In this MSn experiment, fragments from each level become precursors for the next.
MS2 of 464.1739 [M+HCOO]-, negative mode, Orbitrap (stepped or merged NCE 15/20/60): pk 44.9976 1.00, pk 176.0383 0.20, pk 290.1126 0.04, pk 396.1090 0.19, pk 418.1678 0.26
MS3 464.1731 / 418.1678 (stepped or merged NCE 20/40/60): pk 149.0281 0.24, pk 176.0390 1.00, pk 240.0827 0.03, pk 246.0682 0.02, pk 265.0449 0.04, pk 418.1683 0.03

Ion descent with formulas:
C24H23FN5O4-, minus CH2O2 gives C23H21FN5O2-
{"formula": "C23H22FN5O2", "smiles": "O=C(NCCCn1ccnc1)c1nn(-c2ccc(F)cc2)cc1OCc1ccccc1"}
